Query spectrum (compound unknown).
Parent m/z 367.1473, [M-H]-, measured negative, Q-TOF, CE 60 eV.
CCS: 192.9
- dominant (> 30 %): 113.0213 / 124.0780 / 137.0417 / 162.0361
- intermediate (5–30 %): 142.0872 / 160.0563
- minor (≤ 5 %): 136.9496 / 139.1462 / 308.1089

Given [M-H]-, one obtains M = 367.1473 + 1.0073 = 368.1546 Da.
Got 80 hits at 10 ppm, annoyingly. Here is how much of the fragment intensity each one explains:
C18H22F2N2O4 -0.5 ppm, 99%
C14H21FN8OS +0.7 ppm, 99%
C13H23ClF2N6O2 +1.8 ppm, 91%
C12H23F2N6O3P +2.3 ppm, 91%
C21H21FN2O3 +2.6 ppm, 86%
Fragment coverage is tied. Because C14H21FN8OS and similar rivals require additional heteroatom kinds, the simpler C18H22F2N2O4 is chosen (-0.5 ppm; RDBE 8).
Interpreting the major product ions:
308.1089 C16H16F2NO3-, loss of C2H5NO
162.0361 C9H5FNO-, loss of C9H16FNO3
160.0563 C10H7FN-, loss of C8H14FNO4
142.0872 C7H12NO2-, loss of C11H9F2NO2
113.0213 C6H3F2-, loss of C12H18N2O4
ID: c1(F)ccc(C(CC(=O)NC2CCC(C(=O)O)CC2)NC(C)=O)c(F)c1  FORMULA: C18H22F2N2O4
